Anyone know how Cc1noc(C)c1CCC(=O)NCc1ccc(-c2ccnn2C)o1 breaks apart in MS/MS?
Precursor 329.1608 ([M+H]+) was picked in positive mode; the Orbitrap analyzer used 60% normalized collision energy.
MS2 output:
strong (>30%): 161.0709 [C9H9N2O+]
medium (5-30%): 79.0539 104.0492 [C7H6N+] 106.0648 [C7H8N+] 110.0597 [C6H8NO+] 133.0758 [C8H9N2+] 147.0551 [C8H7N2O+]
weak (<5%): 92.0491 [C6H6N+]
